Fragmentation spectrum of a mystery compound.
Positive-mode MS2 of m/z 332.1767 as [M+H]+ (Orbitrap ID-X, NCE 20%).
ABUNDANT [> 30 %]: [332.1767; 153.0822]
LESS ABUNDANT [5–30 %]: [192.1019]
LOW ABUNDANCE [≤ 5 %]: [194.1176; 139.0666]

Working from [M+H]+: M = 332.1767 - 1.0073 = 331.1694 Da.
Formula: C18H22FN3O2, -0.5 ppm, RDBE 9 (one of 17 candidates at 5 ppm).
Main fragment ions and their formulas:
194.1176 C11H16NO2+, loss of C7H7FN2
192.1019 C11H14NO2+, loss of C7H9FN2
153.0822 C8H10FN2+, loss of C10H13NO2
ID: COc1cc(OC)cc(N2CCCN(c3cccc(F)n3)CC2)c1  FORMULA: C18H22FN3O2
